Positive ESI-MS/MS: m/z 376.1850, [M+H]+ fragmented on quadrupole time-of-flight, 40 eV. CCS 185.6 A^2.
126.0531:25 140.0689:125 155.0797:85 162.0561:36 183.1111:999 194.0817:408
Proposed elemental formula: C17H24F3N3O3. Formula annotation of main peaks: 194.0817 C10H12NO3+, 183.1111 C7H14F3N2+, 155.0797 C5H10F3N2+, 140.0689 C5H9F3N+. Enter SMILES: CCc1[nH]c(C(=O)N2CCCN(CC(F)(F)F)CC2)c(C)c1C(=O)OC.
